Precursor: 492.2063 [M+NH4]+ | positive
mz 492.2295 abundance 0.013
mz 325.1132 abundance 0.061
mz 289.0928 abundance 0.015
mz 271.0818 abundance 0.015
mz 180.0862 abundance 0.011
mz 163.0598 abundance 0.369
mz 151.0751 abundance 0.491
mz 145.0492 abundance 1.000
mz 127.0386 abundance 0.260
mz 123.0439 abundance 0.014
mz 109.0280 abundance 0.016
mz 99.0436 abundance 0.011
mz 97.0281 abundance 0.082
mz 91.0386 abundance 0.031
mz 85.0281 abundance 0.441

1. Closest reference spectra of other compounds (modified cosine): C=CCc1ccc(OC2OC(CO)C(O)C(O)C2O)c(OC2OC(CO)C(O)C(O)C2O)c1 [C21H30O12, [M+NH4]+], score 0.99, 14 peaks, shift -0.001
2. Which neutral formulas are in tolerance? C14H26F4N10S2 (+1.1 ppm), C16H32FN4O7PS (+2.4 ppm), C21H30O12 (-2.6 ppm), C19H31N4O6PS (+4.8 ppm); 145 CHNOPSFCl formulas within 5 ppm
3. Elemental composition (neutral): C21H30O12
4. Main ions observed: 325.1132 C12H21O10+; 163.0598 C6H11O5+; 151.0751 C9H11O2+; 145.0492 C6H9O4+; 127.0386 C6H7O3+; 97.0281 C5H5O2+; 91.0386 C3H7O3+; 85.0281 C4H5O2+
5. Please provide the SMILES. C=CCc1ccc(OC2OC(COC3OC(CO)C(O)C(O)C3O)C(O)C(O)C2O)c(O)c1
6. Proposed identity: beta-D-Glucopyranoside, 2-hydroxy-4-(2-propen-1-yl)phenyl 6-O-beta-D-glucopyranosyl-
7. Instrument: Orbitrap ID-X
8. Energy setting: NCE 20%
